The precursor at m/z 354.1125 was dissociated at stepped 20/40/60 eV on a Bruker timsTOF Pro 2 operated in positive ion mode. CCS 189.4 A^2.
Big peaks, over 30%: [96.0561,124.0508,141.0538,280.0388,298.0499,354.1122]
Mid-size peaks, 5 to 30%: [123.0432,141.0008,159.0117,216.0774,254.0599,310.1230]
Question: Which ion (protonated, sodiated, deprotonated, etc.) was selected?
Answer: [M+H]+
Question: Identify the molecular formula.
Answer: C15H19N3O5S
Question: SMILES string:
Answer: CCC(C)Oc1cccc(S(=O)(=O)Nc2cnn(C)c2C(=O)O)c1
